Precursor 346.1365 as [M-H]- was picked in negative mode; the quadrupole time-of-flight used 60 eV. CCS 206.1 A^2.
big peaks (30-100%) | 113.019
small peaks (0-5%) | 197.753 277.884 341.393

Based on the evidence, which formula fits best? C18H19F2N3O2. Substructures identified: amide; benzene ring; pyrazole; aryl fluoride. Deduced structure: Cn1nc(C2CC2)cc1C(=O)NC1CCOC1c1ccc(F)c(F)c1.
